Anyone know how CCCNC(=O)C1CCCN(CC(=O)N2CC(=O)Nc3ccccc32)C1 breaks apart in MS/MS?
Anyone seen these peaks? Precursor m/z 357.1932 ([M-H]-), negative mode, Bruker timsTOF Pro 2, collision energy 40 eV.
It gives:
# mass	rel. int. %
117.045	42
119.061	3
124.076	13
129.045	17
133.040	55
145.040	11
147.056	100
174.042	3
